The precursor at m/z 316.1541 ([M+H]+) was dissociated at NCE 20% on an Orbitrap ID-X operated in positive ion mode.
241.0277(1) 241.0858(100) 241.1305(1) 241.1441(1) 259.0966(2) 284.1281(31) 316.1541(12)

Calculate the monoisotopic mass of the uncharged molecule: 315.1471
Suggest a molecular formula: C18H21NO4
Which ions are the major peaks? 284.1281 C17H18NO3+, 241.0858 C15H13O3+
RDBE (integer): 9
What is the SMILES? COCCNC(=O)c1cccc(OCCOc2ccccc2)c1
